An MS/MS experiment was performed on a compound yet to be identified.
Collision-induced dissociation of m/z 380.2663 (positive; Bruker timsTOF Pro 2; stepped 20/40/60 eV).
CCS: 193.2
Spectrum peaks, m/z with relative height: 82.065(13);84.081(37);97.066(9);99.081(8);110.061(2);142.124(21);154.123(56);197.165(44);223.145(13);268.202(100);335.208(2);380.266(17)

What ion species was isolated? [M+H]+
Computed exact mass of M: 379.2583
Formula, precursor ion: C19H34N5O3+
Main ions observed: 268.202 C14H26N3O2+; 197.165 C11H21N2O+; 154.123 C9H16NO+
Which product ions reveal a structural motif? 84.081 = tetrahydropyridinium (piperidine type)
Which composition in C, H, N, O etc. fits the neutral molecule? C19H33N5O3
Substance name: N-ethyl-4-{[(oxan-4-yl)[3-(propan-2-yl)-1,2,4-oxadiazol-5-yl]methyl]amino}piperidine-1-carboxamide
Putative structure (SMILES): CCNC(=O)N1CCC(NC(c2nc(C(C)C)no2)C2CCOCC2)CC1
